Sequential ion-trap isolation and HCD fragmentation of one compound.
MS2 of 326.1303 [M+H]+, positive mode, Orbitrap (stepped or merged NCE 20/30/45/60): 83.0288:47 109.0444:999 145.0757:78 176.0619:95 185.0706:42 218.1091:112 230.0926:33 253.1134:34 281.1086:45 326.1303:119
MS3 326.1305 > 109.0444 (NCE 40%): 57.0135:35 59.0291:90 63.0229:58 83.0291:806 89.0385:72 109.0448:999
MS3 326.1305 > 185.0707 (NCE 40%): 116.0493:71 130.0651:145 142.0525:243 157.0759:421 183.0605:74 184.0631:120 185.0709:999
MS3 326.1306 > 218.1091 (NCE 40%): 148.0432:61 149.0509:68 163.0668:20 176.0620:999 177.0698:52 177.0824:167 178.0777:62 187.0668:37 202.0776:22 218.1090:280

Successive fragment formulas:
C18H17FN3O2+ -(C11H11N3O2)-> C7H6F+
C18H17FN3O2+ -(C7H8FNO)-> C11H9N2O+
{"formula": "C18H16FN3O2", "smiles": "Cc1cc2cc(NC(=O)C(=O)NCc3ccc(F)cc3)ccc2[nH]1"}
